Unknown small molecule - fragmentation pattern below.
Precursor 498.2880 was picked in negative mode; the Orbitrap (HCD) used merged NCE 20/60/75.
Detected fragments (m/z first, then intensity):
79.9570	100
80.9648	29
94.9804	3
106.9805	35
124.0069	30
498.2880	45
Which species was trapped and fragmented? [M-H]-. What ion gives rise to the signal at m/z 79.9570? O3S-. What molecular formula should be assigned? C26H45NO6S. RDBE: 5. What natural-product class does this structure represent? Terpenoids / Steroids. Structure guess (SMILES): CC(CCC(=O)NCCS(=O)(=O)O)C1CCC2C3C(O)CC4CC(O)CCC4(C)C3CCC12C.
